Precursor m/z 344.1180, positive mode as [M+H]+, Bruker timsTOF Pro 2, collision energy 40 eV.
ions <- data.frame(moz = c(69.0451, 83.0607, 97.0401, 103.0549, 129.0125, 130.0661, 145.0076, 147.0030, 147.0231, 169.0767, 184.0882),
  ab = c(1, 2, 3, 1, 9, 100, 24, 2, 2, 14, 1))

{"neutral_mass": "343.1103", "precursor_ion": "C16H18N5O2S+", "fragments": "169.0767 C11H9N2+, 145.0076 C4H5N2O2S+, 130.0661 C9H8N+, 129.0125 C4H5N2OS+", "formula": "C16H17N5O2S", "rdbe": "11", "groups": "aniline nitrogen, sulfonamide, benzene ring, imidazole, pyrazole", "smiles": "Cn1cc(S(=O)(=O)N2CC(n3ccnc3)Cc3ccccc32)cn1"}
